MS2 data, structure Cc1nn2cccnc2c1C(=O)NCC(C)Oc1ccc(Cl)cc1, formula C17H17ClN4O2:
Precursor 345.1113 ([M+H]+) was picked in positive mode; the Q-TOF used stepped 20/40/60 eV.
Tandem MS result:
79.029 27
105.045 139
132.056 73 C7H6N3+
160.051 999 C8H6N3O+
345.111 23 C17H18ClN4O2+
CCS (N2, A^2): 182.2
